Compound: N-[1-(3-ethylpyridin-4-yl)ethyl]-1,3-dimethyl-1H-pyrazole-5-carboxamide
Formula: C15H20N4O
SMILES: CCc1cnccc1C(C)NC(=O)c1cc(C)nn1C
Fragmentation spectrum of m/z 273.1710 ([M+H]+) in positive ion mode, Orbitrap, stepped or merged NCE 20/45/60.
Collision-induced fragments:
m/z (Th)|RA
273.171|1.00
177.102|0.06
135.092|0.21
134.096|0.12
123.055|0.21
122.096|0.03
121.076|0.12
119.060|0.02
118.065|0.10
108.081|0.19
106.065|0.04
97.076|0.04
93.057|0.04
